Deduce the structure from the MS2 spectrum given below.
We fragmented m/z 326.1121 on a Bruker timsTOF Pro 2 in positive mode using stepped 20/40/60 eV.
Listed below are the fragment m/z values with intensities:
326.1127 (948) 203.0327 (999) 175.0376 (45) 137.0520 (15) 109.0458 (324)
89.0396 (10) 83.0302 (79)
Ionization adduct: [M+H]+. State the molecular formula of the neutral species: C15H14F3N3O2. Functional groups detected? amide, benzene ring, pyrazole, trifluoromethyl. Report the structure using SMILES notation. Cc1cc(C(=O)N2CCCc3n[nH]cc32)ccc1OC(F)(F)F.
